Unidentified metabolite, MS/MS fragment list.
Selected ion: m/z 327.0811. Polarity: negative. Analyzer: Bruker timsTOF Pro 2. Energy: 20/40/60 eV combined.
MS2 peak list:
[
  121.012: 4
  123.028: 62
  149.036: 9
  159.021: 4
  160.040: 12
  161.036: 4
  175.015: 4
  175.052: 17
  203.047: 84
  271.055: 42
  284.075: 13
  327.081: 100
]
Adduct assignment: [M-H]-. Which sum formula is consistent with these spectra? C17H16N2O3S. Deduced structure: C(=O)(Nc1ccc2c(c1)NC(=O)C(C)O2)c1cc2c(s1)CCC2. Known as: N-(2-methyl-3-oxo-3,4-dihydro-2H-1,4-benzoxazin-6-yl)-4H,5H,6H-cyclopenta[b]thiophene-2-carboxamide.
